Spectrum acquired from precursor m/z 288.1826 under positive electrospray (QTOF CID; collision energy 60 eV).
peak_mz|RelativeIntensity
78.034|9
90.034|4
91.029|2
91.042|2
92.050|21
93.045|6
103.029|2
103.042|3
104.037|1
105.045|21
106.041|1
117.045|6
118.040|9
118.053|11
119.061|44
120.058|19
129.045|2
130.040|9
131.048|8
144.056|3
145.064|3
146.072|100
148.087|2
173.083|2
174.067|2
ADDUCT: [M+H]+
FORMULA: C15H21N5O
PRECURSOR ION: C15H22N5O+
SMILES: Cc1cc(C(=O)N2CCNC(C)(C)C2)c2cnn(C)c2n1
NAME: 1-{1,6-dimethyl-1H-pyrazolo[3,4-b]pyridine-4-carbonyl}-3,3-dimethylpiperazine
